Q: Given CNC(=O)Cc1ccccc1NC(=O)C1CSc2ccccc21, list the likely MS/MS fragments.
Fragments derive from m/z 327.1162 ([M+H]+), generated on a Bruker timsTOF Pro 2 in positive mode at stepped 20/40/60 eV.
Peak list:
BEGIN PEAKS
mz: 135.0269; height: 1.00,
mz: 134.0606; height: 0.71,
mz: 91.0545; height: 0.30,
mz: 106.0655; height: 0.19,
mz: 165.1030; height: 0.14,
mz: 147.0922; height: 0.08,
mz: 327.1175; height: 0.08,
mz: 175.0870; height: 0.03,
mz: 296.0744; height: 0.02
END PEAKS
